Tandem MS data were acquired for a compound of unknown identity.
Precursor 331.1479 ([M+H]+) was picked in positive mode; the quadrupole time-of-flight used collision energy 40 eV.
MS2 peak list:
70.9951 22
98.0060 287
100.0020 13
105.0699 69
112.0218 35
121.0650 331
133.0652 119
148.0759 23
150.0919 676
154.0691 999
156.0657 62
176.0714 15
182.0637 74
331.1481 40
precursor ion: C18H23N2O2S+
fragments: 182.0637 C9H12NOS+, 154.0691 C8H12NS+, 150.0919 C9H12NO+, 133.0652 C9H9O+, 121.0650 C8H9O+, 105.0699 C8H9+, 98.0060 C4H4NS+
formula: C18H22N2O2S
groups: amide; phenol; benzene ring; thiazole
smiles: CC(C)(C)c1nc(CC(=O)N2CCc3ccc(O)cc3C2)cs1
